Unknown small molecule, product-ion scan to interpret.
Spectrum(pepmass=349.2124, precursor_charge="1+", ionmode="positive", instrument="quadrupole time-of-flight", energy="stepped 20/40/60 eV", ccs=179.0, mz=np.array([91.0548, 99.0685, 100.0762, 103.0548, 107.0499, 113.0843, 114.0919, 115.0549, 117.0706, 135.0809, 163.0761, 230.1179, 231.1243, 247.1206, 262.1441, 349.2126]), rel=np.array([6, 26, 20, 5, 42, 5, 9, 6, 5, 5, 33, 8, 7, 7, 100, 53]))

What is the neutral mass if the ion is [M+H]+? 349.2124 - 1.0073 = 348.2051 Da.
Mass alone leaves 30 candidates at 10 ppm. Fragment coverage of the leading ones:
C19H28N2O4 +0.6 ppm, 100%
C12H25FN8O3 +5.1 ppm, 80%
C17H27F3N2O2 +7.6 ppm, 80%
C15H24N8O2 +8.3 ppm, 100%
Equal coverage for C19H28N2O4 and C15H24N8O2 in the MS/MS; the formula we report is C19H28N2O4 (+0.6 ppm, RDBE 7).
Which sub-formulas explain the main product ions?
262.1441 C15H20NO3+, loss of morpholine (C4H9NO)
231.1243 C14H17NO2+, loss of C5H12NO2
230.1179 C14H16NO2+, loss of C5H13NO2
163.0761 C10H11O2+, loss of C9H18N2O2
115.0549 C9H7+, loss of C10H22N2O4
114.0919 C6H12NO+, loss of C13H17NO3
107.0499 C7H7O+, loss of C12H22N2O3
100.0762 C5H10NO+, loss of C14H19NO3; methylene-morpholinium
99.0685 C5H9NO+, loss of C14H20NO3
Rough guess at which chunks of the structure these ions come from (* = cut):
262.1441 *CCN(C)C(=O)COc1ccc(C=CC)cc1OC
231.1243 *CCN(C)C(=O)COc1ccc(C=CC)cc1*
230.1179 *CCN(C)C(=O)COc1ccc(C=CC)cc1*
163.0761 *Oc1ccc(C=CC)cc1OC
We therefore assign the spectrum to CC=Cc1ccc(OCC(=O)N(C)CCN2CCOCC2)c(OC)c1, a compound of formula C19H28N2O4.
